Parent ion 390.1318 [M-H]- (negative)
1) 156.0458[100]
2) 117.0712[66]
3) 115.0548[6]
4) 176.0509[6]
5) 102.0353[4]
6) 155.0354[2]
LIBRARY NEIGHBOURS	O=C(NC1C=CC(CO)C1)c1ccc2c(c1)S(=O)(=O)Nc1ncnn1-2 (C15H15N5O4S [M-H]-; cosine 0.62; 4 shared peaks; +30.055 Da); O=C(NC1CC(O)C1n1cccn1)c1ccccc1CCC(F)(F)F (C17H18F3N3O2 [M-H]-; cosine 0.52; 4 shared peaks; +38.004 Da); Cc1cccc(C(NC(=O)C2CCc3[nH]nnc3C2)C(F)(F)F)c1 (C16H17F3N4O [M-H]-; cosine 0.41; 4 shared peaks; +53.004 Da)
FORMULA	C21H20F3NO3
FRAGMENTS	156.0458 C10H6NO-; 117.0712 C9H9-; 115.0548 C9H7-
SMILES	c1(C2CN(C(=O)c3ccccc3CCC(F)(F)F)CC2C(=O)O)ccccc1
INSTRUMENT	Bruker timsTOF Pro 2
COLLISION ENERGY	60 eV
CCS	190.6
